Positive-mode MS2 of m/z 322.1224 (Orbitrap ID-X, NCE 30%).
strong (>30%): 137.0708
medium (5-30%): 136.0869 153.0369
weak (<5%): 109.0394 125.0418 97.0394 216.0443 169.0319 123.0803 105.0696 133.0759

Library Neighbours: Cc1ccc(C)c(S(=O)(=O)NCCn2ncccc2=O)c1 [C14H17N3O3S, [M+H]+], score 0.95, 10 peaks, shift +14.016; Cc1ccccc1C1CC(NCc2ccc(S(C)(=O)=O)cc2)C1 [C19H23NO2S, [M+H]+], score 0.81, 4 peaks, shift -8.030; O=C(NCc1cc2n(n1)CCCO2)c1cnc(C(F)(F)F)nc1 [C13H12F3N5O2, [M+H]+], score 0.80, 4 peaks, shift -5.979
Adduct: [M+H]+
Candidate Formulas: C15H19N3O3S (+1.3 ppm), C13H21F2N3S2 (+2.0 ppm), C11H23F3NO2PS (+3.7 ppm); 27 CHNOPSFCl formulas within 5 ppm
Formula: C15H19N3O3S
Fragments: 153.0369 C8H9OS+; 137.0708 C7H9N2O+; 136.0869 C7H10N3+
Rdbe: 8
Smiles: Cc1ccc(S(=O)(=O)NCCCn2ncccc2=O)c(C)c1
